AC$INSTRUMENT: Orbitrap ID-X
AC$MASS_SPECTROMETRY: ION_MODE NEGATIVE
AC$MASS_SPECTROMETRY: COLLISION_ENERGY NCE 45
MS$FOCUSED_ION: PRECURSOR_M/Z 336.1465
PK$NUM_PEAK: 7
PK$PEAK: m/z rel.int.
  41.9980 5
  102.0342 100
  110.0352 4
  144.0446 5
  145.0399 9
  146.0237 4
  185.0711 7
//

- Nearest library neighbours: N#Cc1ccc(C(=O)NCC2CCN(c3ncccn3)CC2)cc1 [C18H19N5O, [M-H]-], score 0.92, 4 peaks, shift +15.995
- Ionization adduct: [M-H]-
- Which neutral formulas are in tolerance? C18H19N5O2 (-0.3 ppm), C18H27NOS2 (+1.1 ppm), C12H24ClF4N3O (-1.9 ppm), C13H19F4N5O (+3.6 ppm); 18 CHNOPSFCl formulas within 5 ppm
- Candidate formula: C18H19N5O2
- Peak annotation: 41.9980 CNO-
- Which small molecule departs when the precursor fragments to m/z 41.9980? C17H18N4O
- Are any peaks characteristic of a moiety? 41.9980 = cyanate
- Functional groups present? amide; nitrile; benzene ring; pyrrolidine
- Compound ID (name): 4-CYANO-N-[1-(3-ETHOXYPYRAZIN-2-YL)PYRROLIDIN-3-YL]BENZAMIDE
- Predicted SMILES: CCOc1nccnc1N1CCC(NC(=O)c2ccc(C#N)cc2)C1
